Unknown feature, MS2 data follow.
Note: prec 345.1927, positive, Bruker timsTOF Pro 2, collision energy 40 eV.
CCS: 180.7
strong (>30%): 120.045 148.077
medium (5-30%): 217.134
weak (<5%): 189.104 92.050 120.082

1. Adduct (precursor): [M+H]+
2. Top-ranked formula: C18H24N4O3
3. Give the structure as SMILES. CCn1cc(OC2COCC2NC(=O)c2cc[nH]c2C2CCC2)cn1
